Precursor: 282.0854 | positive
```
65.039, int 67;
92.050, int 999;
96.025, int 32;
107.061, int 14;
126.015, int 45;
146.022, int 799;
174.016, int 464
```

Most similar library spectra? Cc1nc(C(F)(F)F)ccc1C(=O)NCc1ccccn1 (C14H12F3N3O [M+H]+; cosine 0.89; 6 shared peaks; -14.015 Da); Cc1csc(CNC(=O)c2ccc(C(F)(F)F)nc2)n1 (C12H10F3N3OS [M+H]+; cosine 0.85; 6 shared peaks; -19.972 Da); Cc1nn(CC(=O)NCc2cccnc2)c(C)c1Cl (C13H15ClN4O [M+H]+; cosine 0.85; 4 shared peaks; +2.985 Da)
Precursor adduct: [M+H]+
Best-fit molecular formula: C13H10F3N3O
Anyone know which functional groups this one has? amide; pyridine; trifluoromethyl
Translate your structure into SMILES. O=C(NCc1ccccn1)c1ccc(C(F)(F)F)nc1
Which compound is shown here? N-[(pyridin-2-yl)methyl]-6-(trifluoromethyl)pyridine-3-carboxamide
Instrument: Bruker timsTOF Pro 2
Collision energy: 40 eV
CCS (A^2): 162.6
